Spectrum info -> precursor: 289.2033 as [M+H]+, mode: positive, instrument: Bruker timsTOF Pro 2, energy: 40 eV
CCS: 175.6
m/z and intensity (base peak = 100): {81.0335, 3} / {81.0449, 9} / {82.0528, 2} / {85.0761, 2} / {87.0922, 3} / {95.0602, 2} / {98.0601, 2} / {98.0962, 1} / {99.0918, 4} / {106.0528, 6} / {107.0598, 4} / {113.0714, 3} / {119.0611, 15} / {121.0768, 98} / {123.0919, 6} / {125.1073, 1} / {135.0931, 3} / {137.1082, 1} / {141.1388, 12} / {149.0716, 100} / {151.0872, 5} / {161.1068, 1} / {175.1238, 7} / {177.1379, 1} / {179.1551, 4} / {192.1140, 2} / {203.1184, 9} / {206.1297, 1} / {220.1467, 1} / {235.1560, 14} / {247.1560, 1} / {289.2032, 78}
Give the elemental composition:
C16H24N4O
Which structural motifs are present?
amide, tertiary amine, piperazine, imidazole
Give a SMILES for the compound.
O=C(C1CCCc2nccn21)N1CCN(CC2CC2)CC1
